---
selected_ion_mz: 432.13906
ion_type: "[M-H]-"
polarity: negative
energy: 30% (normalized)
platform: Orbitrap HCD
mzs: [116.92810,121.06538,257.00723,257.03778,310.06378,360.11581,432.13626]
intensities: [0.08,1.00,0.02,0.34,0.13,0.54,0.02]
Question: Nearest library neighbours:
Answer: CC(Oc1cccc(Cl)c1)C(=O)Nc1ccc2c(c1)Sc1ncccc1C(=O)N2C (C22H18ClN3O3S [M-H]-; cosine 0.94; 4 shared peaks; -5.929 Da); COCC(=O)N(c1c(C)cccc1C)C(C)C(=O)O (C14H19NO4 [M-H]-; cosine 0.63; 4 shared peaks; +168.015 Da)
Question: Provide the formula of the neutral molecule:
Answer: C24H23N3O3S
Question: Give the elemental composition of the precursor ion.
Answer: C24H22N3O3S-
Question: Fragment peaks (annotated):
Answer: 121.06538 C8H9O-
Question: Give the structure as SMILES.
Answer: Cc1ccc(C)c(OC(C)C(=O)Nc2ccc(-c3csc4nc(C)cc(=O)n34)cc2)c1
